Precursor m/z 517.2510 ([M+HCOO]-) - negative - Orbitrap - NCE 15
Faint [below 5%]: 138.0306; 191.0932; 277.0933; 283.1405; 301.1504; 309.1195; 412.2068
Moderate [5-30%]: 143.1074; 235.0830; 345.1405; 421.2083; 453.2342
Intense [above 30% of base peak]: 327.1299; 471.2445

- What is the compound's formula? C21H36N4O8
- Proper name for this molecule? Laninamivir octanoate
- In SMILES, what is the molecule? C(=O)(O)C1=CC(N=C(N)N)C(NC(C)=O)C(C(OC)C(O)COC(=O)CCCCCCC)O1
